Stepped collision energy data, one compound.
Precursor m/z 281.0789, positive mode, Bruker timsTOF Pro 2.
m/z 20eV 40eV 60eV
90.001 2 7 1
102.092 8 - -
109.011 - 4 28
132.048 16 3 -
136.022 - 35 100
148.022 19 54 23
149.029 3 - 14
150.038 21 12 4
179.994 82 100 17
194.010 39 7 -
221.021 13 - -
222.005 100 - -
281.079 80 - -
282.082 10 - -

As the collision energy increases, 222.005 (C10H8NOS2+) gives way to 136.022 (C7H6NS+) as the dominant ion.
{"adduct": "[M+H]+", "formula": "C13H16N2OS2", "smiles": "CC(C)NC(=O)CSCc1nc2ccccc2s1"}
